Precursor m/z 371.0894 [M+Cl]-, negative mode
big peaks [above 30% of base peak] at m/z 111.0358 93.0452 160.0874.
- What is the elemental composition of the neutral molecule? C16H15F3N4O
- Main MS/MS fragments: 160.0874 C9H10N3-; 111.0358 C5H4FN2-; 93.0452 C5H5N2-
- Which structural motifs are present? urea, benzene ring, pyridine, piperazine, aryl fluoride
- Propose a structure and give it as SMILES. c1ccc(F)c(N2CCN(C(=O)Nc3cc(F)cc(F)c3)CC2)n1
- Instrument: Orbitrap ID-X
- Which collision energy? NCE 60
